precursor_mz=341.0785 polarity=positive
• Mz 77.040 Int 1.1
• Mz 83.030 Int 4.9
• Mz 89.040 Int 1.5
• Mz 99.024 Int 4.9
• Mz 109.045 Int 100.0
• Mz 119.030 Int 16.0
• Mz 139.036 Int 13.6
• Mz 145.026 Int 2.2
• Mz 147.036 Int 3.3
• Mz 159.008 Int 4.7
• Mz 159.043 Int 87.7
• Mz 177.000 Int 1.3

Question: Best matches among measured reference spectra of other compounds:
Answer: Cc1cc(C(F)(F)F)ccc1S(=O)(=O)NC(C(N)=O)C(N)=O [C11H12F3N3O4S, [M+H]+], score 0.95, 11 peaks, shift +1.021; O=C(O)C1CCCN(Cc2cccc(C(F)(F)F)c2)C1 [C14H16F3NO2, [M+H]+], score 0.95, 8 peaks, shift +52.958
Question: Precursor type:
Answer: [M+H]+
Question: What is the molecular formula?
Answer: C12H15F3N2O4S
Question: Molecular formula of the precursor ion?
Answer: C12H16F3N2O4S+
Question: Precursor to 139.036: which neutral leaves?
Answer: C4H11FN2O4S
Question: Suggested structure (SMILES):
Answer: CNC(=O)C(CO)NS(=O)(=O)c1ccc(C(F)(F)F)cc1C
Question: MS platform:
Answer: Bruker timsTOF Pro 2
Question: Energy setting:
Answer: 60 eV
Question: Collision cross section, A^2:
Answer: 173.0
